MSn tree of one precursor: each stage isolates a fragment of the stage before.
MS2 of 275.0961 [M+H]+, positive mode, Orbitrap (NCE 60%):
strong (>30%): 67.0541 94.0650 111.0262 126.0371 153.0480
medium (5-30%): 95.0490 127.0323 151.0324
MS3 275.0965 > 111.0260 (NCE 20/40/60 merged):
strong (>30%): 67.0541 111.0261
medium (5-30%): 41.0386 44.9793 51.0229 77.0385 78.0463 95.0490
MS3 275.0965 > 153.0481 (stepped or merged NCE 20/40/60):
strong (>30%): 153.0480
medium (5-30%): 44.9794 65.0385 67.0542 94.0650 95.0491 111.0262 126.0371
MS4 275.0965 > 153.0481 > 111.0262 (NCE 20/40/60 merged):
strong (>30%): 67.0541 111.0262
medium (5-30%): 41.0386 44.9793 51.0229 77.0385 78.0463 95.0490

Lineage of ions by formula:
C13H15N4OS+ -(C6H6N2O)-> C7H9N2S+ -(CH2N2)-> C6H7S+
1. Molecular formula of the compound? C13H14N4OS
2. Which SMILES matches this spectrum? Nc1nc2c(s1)CC(NC(=O)c1ccncc1)CC2
